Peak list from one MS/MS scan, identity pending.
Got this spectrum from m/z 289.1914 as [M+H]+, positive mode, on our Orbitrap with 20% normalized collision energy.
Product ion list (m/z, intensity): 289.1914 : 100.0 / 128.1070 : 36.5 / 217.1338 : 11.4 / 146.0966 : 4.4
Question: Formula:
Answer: C17H24N2O2
Question: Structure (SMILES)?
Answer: CC1(C)COCCN1CC(=O)Nc1ccc2c(c1)CCC2
